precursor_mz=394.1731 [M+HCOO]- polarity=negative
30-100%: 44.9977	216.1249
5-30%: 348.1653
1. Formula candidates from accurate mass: C16H23N5O4 (-0.3 ppm), C17H24FN5S (+3.6 ppm), C9H20F5N9 (-3.7 ppm); 18 CHNOPSFCl formulas within 5 ppm
2. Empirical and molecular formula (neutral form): C16H23N5O4
3. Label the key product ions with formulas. 216.1249 C11H14N5-
4. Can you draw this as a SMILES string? OCC1OC(n2cnc3c(NC4CCCCC4)ncnc32)C(O)C1O
5. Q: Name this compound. N6-Cyclohexyladenosine
6. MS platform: Orbitrap ID-X
7. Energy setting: NCE 20
